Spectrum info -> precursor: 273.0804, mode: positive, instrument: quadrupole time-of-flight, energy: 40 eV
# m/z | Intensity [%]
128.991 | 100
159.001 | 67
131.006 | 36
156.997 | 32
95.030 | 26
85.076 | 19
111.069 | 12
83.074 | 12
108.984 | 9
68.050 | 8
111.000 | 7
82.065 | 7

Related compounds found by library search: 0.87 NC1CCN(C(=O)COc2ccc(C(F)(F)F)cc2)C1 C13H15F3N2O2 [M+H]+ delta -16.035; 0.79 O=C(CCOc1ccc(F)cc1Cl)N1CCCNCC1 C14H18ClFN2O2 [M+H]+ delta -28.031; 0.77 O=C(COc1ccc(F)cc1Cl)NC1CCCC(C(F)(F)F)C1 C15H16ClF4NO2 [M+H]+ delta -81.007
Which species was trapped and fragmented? [M+H]+
MONOISOTOPIC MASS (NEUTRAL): 272.0728
Based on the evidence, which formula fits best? C12H14ClFN2O2
Annotate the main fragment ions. 159.001 C7H5ClFO+; 131.006 C6H5ClF+; 128.991 C6H3ClF+
Groups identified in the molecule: amide, primary amine, benzene ring, pyrrolidine, aryl fluoride, aryl chloride
Any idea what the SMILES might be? C1(N)CCN(C(=O)COc2ccc(F)c(Cl)c2)C1
